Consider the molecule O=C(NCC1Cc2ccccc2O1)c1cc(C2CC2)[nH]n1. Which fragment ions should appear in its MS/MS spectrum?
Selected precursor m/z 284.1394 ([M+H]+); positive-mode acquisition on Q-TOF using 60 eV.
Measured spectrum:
tall:
77.040, 135.056
medium:
105.071, 79.055, 103.055, 80.050, 107.050, 115.055
short:
133.066, 89.039, 79.018
